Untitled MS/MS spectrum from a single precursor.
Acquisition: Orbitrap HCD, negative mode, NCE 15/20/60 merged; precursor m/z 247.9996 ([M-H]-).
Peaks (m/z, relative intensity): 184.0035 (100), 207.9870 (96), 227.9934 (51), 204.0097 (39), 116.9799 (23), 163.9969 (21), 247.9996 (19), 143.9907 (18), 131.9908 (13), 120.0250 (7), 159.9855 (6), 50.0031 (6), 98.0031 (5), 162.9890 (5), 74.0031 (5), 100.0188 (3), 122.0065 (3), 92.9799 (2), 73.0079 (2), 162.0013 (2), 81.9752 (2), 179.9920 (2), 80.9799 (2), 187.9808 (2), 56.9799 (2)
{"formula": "C9H6F3NO2S", "smiles": "O=C(O)c1cc2sccc2n1CC(F)(F)F", "name": "4-(2,2,2-trifluoroethyl)-4H-thieno[3,2-b]pyrrole-5-carboxylic acid"}
